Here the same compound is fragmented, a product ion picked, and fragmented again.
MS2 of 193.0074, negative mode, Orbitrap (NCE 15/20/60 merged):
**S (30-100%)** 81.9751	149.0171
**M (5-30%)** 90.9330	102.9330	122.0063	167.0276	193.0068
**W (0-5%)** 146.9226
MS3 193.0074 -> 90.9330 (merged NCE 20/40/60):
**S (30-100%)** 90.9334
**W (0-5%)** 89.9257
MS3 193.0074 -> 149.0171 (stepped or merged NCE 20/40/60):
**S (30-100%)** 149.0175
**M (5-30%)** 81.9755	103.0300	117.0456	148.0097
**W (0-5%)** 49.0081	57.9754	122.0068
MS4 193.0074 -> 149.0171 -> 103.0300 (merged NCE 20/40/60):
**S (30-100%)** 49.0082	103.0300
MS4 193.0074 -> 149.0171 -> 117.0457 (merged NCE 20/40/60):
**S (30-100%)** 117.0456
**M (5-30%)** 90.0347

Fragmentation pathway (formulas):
C8H5N2O2S- -(CO2)-> C7H5N2S- -(CH2S)-> C6H3N2-
C8H5N2O2S- -(CO2)-> C7H5N2S- -(S)-> C7H5N2-
adduct: [M-H]-
formula: C8H6N2O2S
smiles: c1nc(C(=O)O)c2scc(C)c2n1
name: 7-methylthieno[3,2-d]pyrimidine-4-carboxylic acid
